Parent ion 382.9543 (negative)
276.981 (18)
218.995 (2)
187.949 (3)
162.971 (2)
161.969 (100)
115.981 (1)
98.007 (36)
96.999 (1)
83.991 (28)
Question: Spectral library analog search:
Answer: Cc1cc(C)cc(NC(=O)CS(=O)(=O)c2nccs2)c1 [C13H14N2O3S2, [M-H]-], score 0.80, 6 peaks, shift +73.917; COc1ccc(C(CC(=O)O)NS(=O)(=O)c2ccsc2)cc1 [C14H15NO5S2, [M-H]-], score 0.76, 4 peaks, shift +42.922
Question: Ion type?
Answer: [M-H]-
Question: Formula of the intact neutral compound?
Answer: C12H8ClF3N2O3S2
Question: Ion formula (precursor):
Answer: C12H7ClF3N2O3S2-
Question: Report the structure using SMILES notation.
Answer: O=C(CS(=O)(=O)c1nccs1)Nc1c(Cl)cccc1C(F)(F)F
Question: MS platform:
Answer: Bruker timsTOF Pro 2
Question: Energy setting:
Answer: 20/40/60 eV combined
Question: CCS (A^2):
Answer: 168.4
